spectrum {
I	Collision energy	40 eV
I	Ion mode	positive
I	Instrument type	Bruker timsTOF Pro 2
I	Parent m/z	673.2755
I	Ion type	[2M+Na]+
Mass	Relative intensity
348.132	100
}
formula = C18H19N3O3
precursor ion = C36H38N6NaO6+
fragments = 348.132 C18H19N3NaO3+
